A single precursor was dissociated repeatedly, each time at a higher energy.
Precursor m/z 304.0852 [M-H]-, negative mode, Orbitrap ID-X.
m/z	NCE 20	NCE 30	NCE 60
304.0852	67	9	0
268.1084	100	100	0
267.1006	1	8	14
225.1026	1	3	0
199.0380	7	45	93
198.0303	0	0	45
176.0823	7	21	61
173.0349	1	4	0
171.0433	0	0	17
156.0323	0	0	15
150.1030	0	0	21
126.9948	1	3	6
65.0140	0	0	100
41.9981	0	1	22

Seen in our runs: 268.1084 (C15H14N3O2-) tops the low-energy scan, 65.0140 (C3HN2-) tops the high-energy scan.
Q: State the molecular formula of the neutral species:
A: C15H16ClN3O2
Q: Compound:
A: 2-chloro-N-(5-cyclopentyl-1H-pyrazol-3-yl)-5-hydroxybenzamide
Q: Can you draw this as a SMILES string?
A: O=C(Nc1cc(C2CCCC2)[nH]n1)c1cc(O)ccc1Cl
